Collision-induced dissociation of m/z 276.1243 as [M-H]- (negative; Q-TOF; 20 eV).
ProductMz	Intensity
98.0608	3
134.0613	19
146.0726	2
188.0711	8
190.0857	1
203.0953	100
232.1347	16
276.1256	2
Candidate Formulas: C15H19NO4 (+0.6 ppm), C9H20N5O3P (+4.3 ppm), C10H19F4NO3 (+5.3 ppm), C13H24FNS2 (-6.7 ppm); 15 CHNOPSFCl formulas within 10 ppm
Formula: C15H19NO4
Precursor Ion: C15H18NO4-
Neutral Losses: CO2 (carbon dioxide) to 232.1347
Smiles: CCOc1ccccc1CN(C)C(=O)C1(C(=O)O)CC1
